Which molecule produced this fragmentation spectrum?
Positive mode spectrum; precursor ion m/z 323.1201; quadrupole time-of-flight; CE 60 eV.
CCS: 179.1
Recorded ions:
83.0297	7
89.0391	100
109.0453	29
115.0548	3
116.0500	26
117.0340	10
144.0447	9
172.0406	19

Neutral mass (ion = [M+H]+): 323.1201 - 1.0073 = 322.1128 Da.
Of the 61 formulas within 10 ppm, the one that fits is C19H15FN2O2 (+3.3 ppm, RDBE 13).
Annotated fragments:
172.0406 C10H6NO2+, loss of C9H10FN
117.0340 C8H5O+, loss of C11H11FN2O
116.0500 C8H6N+, loss of C11H10FNO2
109.0453 C7H6F+, loss of C12H10N2O2; fluorobenzyl
89.0391 C7H5+, loss of C12H11FN2O2
Annotated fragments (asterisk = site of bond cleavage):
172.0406 *C(=O)c1ccc(-c2cnco2)cc1
109.0453 *C(*)c1ccccc1F
Our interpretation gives 5-{4-[3-(2-fluorophenyl)azetidine-1-carbonyl]phenyl}-1,3-oxazole (C19H15FN2O2): O=C(c1ccc(-c2cnco2)cc1)N1CC(c2ccccc2F)C1
